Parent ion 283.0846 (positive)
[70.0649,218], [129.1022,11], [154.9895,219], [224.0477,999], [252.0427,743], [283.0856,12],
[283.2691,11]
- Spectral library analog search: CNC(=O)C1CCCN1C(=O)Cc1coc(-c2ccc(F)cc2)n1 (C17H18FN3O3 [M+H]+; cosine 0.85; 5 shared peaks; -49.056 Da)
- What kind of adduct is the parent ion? [M+H]+
- Uncharged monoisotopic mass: 282.0771
- Neutral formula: C13H15ClN2O3
- Identify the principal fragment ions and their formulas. 252.0427 C12H11ClNO3+, 224.0477 C11H11ClNO2+, 154.9895 C7H4ClO2+
- Neutral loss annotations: CH5N (methylamine) to 252.0427
- What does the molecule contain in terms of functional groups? amide, phenol, benzene ring, pyrrolidine, aryl chloride
- Annotation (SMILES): C(=O)(NC)C1CCCN1C(=O)c1ccc(O)c(Cl)c1
- What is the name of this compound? 1-(3-chloro-4-hydroxybenzoyl)-N-methylpyrrolidine-2-carboxamide
- MS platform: Orbitrap ID-X
- Which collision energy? NCE 15%
